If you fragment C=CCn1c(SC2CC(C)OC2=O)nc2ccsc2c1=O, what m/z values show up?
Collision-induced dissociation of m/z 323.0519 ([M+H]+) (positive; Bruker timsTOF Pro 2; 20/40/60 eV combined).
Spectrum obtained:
167.9578 21
184.9844 10
191.0282 8
208.9841 11
225.0156 14
265.0107 7
323.0528 100
